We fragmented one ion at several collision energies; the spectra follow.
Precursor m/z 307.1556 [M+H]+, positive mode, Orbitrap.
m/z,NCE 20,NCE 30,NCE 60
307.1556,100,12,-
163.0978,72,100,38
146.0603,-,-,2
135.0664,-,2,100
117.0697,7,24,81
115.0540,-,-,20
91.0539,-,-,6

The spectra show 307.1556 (C18H19N4O+) as the strongest signal at low energy, with 135.0664 (C6H7N4+) taking its place at high energy.
fragments	163.0978 C8H11N4+; 135.0664 C6H7N4+; 117.0697 C9H9+; 115.0540 C9H7+
formula	C18H18N4O
smiles	CCn1c(NC(=O)C2Cc3ccccc3C2)nc2cccnc21
